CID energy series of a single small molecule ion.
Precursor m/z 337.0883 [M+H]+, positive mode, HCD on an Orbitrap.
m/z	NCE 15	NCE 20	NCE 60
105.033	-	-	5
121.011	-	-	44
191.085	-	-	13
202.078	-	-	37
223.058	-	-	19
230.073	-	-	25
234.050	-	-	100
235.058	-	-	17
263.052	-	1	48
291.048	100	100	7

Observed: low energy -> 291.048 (C18H11O2S+) base peak; high energy -> 234.050 (C16H10S+) base peak.
Formula: C20H16O3S
Smiles: c1ccc(-c2cc(-c3ccccc3)c(C(=O)OCC)c(=O)s2)cc1
